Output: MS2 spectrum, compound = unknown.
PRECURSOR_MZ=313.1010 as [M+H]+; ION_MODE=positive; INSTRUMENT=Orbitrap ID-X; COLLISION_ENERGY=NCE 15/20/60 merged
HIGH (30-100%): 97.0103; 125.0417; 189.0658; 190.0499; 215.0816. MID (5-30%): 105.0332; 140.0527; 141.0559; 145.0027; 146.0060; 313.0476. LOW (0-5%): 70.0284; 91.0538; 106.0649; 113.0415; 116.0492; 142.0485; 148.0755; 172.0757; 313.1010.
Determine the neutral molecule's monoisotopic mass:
312.0932
What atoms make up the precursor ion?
C17H17N2O2S+
Assign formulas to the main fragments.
215.0816 C12H11N2O2+; 189.0658 C10H9N2O2+; 140.0527 C7H10NS+; 125.0417 C7H9S+; 116.0492 C8H6N+; 113.0415 C6H9S+; 97.0103 C5H5S+
Interpret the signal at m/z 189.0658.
C10H9N2O2+
Which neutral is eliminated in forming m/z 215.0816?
C5H6S
Identify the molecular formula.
C17H16N2O2S
Unsaturation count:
11
Structural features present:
amide; benzene ring; thiophene
Top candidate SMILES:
CC(Cc1cccs1)NC(=O)c1cc(-c2ccccc2)on1
